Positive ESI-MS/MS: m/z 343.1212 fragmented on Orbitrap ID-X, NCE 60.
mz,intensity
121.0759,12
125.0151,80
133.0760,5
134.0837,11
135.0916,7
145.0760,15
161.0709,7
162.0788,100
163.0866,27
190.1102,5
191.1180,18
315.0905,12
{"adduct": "[M+H]+", "candidate_formulas": "C12H19ClN8S (-0.8 ppm), C19H19ClN2O2 (+1.2 ppm), C11H20ClF5N2O2 (+1.7 ppm), C11H23ClN4O4S (+3.1 ppm); 37 CHNOPSFCl formulas within 5 ppm", "formula": "C19H19ClN2O2", "smiles": "CCN1C(=O)CCc2cc(NC(=O)Cc3ccccc3Cl)ccc21"}
